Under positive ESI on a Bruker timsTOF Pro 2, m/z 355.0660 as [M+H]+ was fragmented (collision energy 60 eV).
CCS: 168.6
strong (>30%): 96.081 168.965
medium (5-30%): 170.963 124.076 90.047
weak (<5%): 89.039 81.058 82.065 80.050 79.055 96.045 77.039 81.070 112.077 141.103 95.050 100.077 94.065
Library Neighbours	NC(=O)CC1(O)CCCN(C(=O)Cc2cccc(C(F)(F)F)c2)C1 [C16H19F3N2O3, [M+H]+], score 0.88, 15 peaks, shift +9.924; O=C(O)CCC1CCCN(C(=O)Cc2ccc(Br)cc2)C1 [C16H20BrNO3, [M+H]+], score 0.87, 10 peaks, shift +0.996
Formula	C15H19BrN2O3
Fragments	168.965 C7H6Br+; 124.076 C7H10NO+; 96.081 C6H10N+; 90.047 C7H6+; 89.039 C7H5+
Smiles	NC(=O)CC1(O)CCCN(C(=O)Cc2cccc(Br)c2)C1
